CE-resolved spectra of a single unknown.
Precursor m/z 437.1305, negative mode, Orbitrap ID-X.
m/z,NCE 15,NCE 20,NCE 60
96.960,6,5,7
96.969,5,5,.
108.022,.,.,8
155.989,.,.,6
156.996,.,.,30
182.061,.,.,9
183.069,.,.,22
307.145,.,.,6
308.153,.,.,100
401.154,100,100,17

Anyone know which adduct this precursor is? [M+Cl]-. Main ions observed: 401.154 C21H25N2O4S-, 156.996 C6H5O3S-. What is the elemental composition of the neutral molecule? C21H26N2O4S. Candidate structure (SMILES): CCOc1ccc(S(=O)(=O)Nc2ccccc2C(=O)NC2CCCCC2)cc1.
